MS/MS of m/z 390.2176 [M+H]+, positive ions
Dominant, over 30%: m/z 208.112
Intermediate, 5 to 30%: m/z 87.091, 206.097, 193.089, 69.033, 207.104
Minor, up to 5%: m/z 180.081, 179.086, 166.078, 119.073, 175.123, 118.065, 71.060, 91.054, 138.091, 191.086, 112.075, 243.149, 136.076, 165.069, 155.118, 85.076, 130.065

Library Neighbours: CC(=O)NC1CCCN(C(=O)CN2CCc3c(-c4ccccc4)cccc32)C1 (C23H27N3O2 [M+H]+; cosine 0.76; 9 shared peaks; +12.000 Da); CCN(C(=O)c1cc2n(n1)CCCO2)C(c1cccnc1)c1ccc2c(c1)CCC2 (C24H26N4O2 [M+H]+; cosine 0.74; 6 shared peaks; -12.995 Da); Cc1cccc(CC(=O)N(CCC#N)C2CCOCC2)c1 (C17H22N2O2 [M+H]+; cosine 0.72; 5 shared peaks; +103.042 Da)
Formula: C24H27N3O2
Rdbe: 13
Smiles: O=C(C1CC1)N1CCN(C(=O)C(c2ccccc2)N2CCc3ccccc32)CC1
Instrument: Orbitrap ID-X
Collision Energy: 60% (normalized)
